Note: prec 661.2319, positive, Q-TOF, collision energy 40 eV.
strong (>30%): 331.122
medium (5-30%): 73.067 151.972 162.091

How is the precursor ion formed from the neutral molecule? [2M+H]+. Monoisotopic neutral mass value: 330.1117. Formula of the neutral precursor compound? C19H14N4O2. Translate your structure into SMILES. O=C(Nc1nc2ccccc2n1-c1ccccc1)c1cc[nH]c(=O)c1. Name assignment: 2-oxo-N-(1-phenyl-1H-1,3-benzodiazol-2-yl)-1,2-dihydropyridine-4-carboxamide.
